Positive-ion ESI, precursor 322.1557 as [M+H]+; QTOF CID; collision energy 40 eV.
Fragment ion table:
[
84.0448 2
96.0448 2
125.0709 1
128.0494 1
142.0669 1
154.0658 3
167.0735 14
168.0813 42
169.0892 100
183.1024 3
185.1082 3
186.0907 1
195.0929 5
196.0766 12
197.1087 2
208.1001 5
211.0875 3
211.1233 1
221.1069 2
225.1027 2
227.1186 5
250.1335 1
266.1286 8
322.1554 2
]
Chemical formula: C19H19N3O2. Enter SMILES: Cc1cc(CN(C)C(=O)c2cc(C3CC3)nc3ccccc23)no1. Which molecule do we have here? 2-cyclopropyl-N-methyl-N-[(5-methyl-1,2-oxazol-3-yl)methyl]quinoline-4-carboxamide.
